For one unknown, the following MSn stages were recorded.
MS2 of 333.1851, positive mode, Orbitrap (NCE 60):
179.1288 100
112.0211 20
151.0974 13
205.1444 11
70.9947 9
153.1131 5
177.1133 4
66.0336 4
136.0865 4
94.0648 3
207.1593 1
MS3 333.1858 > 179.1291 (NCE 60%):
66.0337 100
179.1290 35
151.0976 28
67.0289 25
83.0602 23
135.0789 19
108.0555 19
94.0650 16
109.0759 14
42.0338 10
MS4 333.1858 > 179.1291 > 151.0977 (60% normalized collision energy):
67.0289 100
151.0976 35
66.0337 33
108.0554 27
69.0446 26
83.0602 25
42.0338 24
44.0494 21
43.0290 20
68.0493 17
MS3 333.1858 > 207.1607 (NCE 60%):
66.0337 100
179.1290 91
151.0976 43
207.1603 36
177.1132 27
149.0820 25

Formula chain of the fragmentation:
C16H25N6S+ -(C7H10N2S)-> C9H15N4+ -(C2H4)-> C7H11N4+
C16H25N6S+ -(C5H6N2S)-> C11H19N4+
What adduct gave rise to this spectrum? [M+H]+
Which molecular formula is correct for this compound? C16H24N6S
Report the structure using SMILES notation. CCNc1cc(C)nc(N2CCN(Cc3csc(C)n3)CC2)n1
Common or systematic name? N-ethyl-6-methyl-2-{4-[(2-methyl-1,3-thiazol-4-yl)methyl]piperazin-1-yl}pyrimidin-4-amine
